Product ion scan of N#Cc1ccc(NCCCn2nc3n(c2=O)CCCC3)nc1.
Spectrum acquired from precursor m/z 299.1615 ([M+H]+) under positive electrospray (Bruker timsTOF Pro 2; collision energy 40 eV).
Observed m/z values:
152.082 <100>(C7H10N3O+)  180.114 <27>(C9H14N3O+)  160.087 <16>(C9H10N3+)  132.056 <16>(C7H6N3+)  82.065 <8>  140.082 <2>(C6H10N3O+)
CCS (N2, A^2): 174.2
